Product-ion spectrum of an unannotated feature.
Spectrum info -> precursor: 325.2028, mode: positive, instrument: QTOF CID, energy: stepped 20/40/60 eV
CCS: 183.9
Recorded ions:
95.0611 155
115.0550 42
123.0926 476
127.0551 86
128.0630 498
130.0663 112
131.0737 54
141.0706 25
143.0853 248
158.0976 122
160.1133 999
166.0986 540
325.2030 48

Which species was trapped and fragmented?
[M+H]+
What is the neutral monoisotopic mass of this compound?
324.1950
Which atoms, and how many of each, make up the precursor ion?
C19H25N4O+
Can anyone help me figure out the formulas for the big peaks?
166.0986 C8H12N3O+, 160.1133 C11H14N+, 158.0976 C11H12N+, 143.0853 C11H11+, 130.0663 C9H8N+, 128.0630 C10H8+, 123.0926 C7H11N2+, 95.0611 C5H7N2+
Q: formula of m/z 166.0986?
C8H12N3O+
To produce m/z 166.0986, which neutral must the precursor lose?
C11H13N
Which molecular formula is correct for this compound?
C19H24N4O
Total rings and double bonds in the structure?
10
Key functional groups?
urea; benzene ring; pyrazole
Inferred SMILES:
Cc1cc(CC(C)NC(=O)N2Cc3ccccc3C3(CC3)C2)n[nH]1
